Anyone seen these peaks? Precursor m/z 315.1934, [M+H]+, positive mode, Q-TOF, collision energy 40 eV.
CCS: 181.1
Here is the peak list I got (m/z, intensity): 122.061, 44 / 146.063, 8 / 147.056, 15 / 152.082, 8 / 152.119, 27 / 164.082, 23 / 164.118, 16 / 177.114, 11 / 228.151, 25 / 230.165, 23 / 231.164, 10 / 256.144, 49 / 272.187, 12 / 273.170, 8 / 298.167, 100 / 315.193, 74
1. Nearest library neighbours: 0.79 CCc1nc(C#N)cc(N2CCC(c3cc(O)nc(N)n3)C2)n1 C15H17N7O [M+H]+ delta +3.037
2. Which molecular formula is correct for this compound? C16H22N6O
3. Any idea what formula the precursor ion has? C16H23N6O+
4. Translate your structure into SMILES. CCc1cc(N2CCC(c3cc(O)nc(N)n3)C2)nc(CC)n1
5. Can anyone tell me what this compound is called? 2-amino-6-[1-(2,6-diethylpyrimidin-4-yl)pyrrolidin-3-yl]pyrimidin-4-ol
